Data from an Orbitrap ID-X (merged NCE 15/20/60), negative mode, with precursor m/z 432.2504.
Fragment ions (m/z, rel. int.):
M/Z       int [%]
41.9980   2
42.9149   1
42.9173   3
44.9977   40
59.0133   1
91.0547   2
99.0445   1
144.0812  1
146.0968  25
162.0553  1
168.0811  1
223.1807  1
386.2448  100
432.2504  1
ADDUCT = [M+HCOO]-
FORMULA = C22H33N3O3
SMILES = CC1OCC(=O)N(Cc2ccccc2)C1C(=O)NC1CC(C)(C)NC(C)(C)C1
